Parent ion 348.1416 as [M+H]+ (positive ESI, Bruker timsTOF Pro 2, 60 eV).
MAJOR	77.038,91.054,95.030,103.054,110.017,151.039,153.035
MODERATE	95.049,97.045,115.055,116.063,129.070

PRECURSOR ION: C19H20F2NO3+
FRAGMENTS: 151.039 C8H7O3+; 116.063 C9H8+; 103.054 C8H7+; 91.054 C7H7+; 77.038 C6H5+
FORMULA: C19H19F2NO3
GROUPS: amide; methoxy; benzene ring
SMILES: COc1ccc(C(=O)NCC2(c3ccccc3)CC2)c(OC(F)F)c1
